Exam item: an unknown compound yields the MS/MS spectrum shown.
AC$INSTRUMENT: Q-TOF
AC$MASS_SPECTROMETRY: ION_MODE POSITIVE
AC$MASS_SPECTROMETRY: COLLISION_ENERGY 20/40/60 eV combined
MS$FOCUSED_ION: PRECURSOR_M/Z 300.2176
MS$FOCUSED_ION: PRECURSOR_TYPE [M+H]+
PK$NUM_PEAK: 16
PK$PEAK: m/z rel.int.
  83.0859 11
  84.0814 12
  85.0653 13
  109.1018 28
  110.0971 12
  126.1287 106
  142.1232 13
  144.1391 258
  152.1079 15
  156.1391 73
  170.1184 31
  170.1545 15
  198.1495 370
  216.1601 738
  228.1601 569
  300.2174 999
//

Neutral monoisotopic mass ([M+H]+): 300.2176 - 1.0073 = 299.2103 Da
Note: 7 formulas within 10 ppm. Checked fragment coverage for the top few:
C16H29NO4 +2.2 ppm, 100%
C14H26FN5O -6.1 ppm, 41%
C9H26FN7O3 +7.4 ppm, 53%
The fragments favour C16H29NO4 (+2.2 ppm; RDBE 3).
The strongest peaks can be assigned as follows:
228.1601 C12H22NO3+, loss of C4H8O
216.1601 C11H22NO3+, loss of C5H8O
198.1495 C11H20NO2+, loss of C5H10O2
170.1184 C9H16NO2+, loss of C7H14O2
156.1391 C9H18NO+, loss of C7H12O3
144.1391 C8H18NO+, loss of C8H12O3
126.1287 C8H16N+, loss of C8H14O4
Fragments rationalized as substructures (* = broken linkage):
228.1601 *C(*)OCCC(=O)N1CCC(CO)(C(C)C)C1
216.1601 *OCCC(=O)N1CCC(CO)(C(C)C)C1
198.1495 *CCC(=O)N1CCC(CO)(C(C)C)C1
170.1184 *C(=O)N1CCC(CO)(C(C)C)C1
Identity: 1-[3-(hydroxymethyl)-3-(propan-2-yl)pyrrolidin-1-yl]-3-(oxan-4-yloxy)propan-1-one, C16H29NO4, structure CC(C)C1(CO)CCN(C(=O)CCOC2CCOCC2)C1.
